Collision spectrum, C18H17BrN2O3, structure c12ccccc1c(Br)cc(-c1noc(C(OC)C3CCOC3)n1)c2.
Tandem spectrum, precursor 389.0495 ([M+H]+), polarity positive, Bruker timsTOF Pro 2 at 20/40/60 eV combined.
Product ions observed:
83.050  31, 85.066  36, 115.076  19, 126.047  14, 204.965  25, 230.968  4, 232.971  3, 258.987  100, 389.049  6
Collision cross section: 181.2
